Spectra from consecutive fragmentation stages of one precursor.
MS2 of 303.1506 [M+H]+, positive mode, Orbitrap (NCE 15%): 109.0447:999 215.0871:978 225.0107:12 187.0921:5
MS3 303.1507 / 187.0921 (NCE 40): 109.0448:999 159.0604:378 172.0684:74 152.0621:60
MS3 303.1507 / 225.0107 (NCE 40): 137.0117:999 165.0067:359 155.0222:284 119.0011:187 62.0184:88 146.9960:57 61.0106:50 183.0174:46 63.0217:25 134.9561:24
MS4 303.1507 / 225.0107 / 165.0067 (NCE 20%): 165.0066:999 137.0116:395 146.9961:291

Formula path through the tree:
C17H20FN2O2+, minus C4H8N2O2 gives C13H12F+
formula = C17H19FN2O2
name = Priralfinamide
smiles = CC(NCc1ccc(OCc2ccccc2F)cc1)C(N)=O
